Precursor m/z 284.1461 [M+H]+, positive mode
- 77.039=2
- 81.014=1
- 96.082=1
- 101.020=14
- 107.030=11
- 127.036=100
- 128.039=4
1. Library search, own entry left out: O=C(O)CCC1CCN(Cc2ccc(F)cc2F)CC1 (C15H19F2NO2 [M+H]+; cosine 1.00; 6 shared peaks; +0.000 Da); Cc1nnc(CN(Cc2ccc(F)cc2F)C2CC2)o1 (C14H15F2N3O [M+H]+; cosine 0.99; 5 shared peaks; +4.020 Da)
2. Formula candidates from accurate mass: C15H19F2NO2 (+1.5 ppm), C10H20ClF2N5 (+4.6 ppm), C18H18FNO (+5.6 ppm), C15H22FNOS (-6.3 ppm), C9H22ClN5O3 (-8.1 ppm); 17 CHNOPSFCl formulas within 10 ppm
3. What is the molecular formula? C15H19F2NO2
4. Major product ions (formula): 127.036 C7H5F2+
5. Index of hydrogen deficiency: 6
6. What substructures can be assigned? carboxylic acid; tertiary amine; benzene ring; aryl fluoride
7. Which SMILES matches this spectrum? O=C(O)CC1CCCN(Cc2ccc(F)cc2F)CC1
8. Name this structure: 2-{1-[(2,4-difluorophenyl)methyl]azepan-4-yl}acetic acid
9. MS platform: Bruker timsTOF Pro 2
10. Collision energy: 60 eV
11. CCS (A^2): 161.0
